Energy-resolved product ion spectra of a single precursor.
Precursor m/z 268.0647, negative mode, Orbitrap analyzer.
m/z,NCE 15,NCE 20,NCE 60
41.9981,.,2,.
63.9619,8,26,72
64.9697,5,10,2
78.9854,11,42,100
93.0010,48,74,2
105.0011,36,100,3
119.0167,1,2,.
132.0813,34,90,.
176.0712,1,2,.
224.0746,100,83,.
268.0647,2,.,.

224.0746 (C11H14NO2S-) rules the low-energy spectrum, and 78.9854 (CH3O2S-) rules the high-energy one.
What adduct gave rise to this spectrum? [M-H]-
Fragment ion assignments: 224.0746 C11H14NO2S-, 132.0813 C9H10N-, 105.0011 C3H5O2S-, 93.0010 C2H5O2S-, 78.9854 CH3O2S-, 64.9697 HO2S-, 63.9619 O2S-
Determine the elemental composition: C12H15NO4S
Proposed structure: O=C(O)C(c1ccccc1)N1CCS(=O)(=O)CC1
